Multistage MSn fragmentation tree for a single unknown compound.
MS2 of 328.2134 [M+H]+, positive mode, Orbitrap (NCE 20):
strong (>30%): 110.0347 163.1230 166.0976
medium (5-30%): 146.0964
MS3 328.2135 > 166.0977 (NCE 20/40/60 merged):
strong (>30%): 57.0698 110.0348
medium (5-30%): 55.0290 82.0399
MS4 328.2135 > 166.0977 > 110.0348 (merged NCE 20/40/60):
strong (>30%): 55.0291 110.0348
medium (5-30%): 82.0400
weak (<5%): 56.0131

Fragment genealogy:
C18H26N5O+ -(C10H14N2)-> C8H12N3O+ -(C4H8)-> C4H4N3O+
Best-fit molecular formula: C18H25N5O
Which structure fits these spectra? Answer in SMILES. CN1CCN(C(=O)Nc2cnn(C(C)(C)C)c2)Cc2ccccc21
